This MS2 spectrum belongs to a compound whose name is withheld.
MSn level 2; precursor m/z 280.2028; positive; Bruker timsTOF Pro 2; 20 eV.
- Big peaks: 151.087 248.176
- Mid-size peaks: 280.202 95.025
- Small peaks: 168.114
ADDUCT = [M+H]+
NEUTRAL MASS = 279.1947
PRECURSOR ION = C15H26N3O2+
FRAGMENTS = 248.176 C14H22N3O+; 151.087 C8H11N2O+; 95.025 C4H3N2O+
NEUTRAL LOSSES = CH4O (methanol) to 248.176
FORMULA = C15H25N3O2
RDBE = 5
GROUPS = amide; methoxy; pyrazole
SMILES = COC1(C(C)NC(=O)c2cnn(CC(C)C)c2)CCC1
